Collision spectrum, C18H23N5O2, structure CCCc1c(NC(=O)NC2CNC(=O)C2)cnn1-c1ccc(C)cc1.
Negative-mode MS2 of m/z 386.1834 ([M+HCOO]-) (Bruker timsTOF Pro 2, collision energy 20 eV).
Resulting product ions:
intense (over 30%) at m/z 257.140 [C14H17N4O-].
moderate (5 to 30%) at m/z 340.178 [C18H22N5O2-], 125.035 [C5H5N2O2-].
CCS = 213.5
